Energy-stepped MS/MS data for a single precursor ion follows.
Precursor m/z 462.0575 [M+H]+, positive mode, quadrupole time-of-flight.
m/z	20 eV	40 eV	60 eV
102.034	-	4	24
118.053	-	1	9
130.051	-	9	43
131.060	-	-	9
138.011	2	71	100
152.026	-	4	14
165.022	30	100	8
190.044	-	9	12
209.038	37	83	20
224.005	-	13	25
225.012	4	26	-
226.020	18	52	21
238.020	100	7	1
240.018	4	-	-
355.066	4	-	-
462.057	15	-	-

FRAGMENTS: 238.020 C10H9ClN3S+; 226.020 C9H9ClN3S+; 224.005 C9H7ClN3S+; 190.044 C9H8N3S+
FORMULA: C18H16ClN7O2S2
SMILES: Cn1c(SCc2nnnn2-c2ccc(S(C)(=O)=O)cc2)nnc1-c1ccccc1Cl
